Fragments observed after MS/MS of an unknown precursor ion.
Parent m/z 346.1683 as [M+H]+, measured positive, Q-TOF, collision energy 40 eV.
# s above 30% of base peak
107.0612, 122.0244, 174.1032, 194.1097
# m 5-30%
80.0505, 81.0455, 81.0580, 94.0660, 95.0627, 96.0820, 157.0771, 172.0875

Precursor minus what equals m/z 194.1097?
C7H8N2O2
Which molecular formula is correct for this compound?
C17H20FN5O2
Best-matching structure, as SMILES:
CN(CC1CC(F)CN1Cc1ncccn1)C(=O)c1ccc(O)nc1
